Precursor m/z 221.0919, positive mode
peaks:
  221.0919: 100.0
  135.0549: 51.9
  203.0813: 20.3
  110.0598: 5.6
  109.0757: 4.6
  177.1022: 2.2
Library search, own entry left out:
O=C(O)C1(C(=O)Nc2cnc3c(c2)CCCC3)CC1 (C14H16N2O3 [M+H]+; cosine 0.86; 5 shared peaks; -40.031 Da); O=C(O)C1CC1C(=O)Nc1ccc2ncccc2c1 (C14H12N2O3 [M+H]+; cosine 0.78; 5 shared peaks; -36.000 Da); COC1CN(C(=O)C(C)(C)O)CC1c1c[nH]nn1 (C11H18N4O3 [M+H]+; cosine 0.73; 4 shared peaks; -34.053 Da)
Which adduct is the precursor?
[M+H]+
What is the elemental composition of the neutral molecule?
C11H12N2O3
Main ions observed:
203.0813 C11H11N2O2+; 135.0549 C7H7N2O+; 109.0757 C6H9N2+
What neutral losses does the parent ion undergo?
H2O (water) to 203.0813
Groups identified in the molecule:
carboxylic acid; amide; pyridine
What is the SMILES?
Cc1cc(NC(=O)C2(C(=O)O)CC2)ccn1
Which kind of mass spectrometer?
Orbitrap ID-X
CE:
20% (normalized)
